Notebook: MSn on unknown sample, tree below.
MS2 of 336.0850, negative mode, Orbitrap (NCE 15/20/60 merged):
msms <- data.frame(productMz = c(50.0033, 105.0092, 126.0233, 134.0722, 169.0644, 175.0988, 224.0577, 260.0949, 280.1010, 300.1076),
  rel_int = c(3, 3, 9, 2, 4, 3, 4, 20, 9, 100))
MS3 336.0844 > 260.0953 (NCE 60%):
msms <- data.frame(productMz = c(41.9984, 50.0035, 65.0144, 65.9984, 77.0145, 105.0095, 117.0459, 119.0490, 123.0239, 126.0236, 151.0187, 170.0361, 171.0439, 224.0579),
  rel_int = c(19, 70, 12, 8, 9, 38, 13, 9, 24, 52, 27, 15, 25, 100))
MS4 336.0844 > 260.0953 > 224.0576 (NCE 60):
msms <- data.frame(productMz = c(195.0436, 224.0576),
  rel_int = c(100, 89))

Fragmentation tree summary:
C12H14ClF3N5O- -(ClF2H3)-> C12H11FN5O- -(CH5F)-> C11H6N5O-
Q: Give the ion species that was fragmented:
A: [M+Cl]-
Q: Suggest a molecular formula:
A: C12H14F3N5O
Q: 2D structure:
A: Cc1nn(C)c(C)c1-c1cc(C(=O)NCC(F)(F)F)[nH]n1
